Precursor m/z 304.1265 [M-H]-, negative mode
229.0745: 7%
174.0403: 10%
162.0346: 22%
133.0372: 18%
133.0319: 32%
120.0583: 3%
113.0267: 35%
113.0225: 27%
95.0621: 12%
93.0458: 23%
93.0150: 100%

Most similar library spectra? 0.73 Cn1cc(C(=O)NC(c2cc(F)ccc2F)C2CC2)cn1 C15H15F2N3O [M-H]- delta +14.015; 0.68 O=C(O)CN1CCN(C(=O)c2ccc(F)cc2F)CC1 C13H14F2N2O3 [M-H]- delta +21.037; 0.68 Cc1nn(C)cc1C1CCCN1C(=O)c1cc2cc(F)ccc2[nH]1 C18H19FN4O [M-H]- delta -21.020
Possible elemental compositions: C16H17F2N3O (-0.6 ppm), C13H24ClN3OS (+3.0 ppm), C14H25ClNO2P (+8.6 ppm), C14H19N5OS (+9.0 ppm); 27 CHNOPSFCl formulas within 10 ppm
Molecular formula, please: C16H17F2N3O
Does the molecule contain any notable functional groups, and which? amide, benzene ring, pyrazole, aryl fluoride
Assigned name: N-[cyclopropyl(2,5-difluorophenyl)methyl]-1-ethyl-1H-pyrazole-4-carboxamide
Propose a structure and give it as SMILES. CCn1cc(C(=O)NC(c2cc(F)ccc2F)C2CC2)cn1
Instrument: Bruker timsTOF Pro 2
Energy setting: 40 eV
Collision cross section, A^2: 175.4
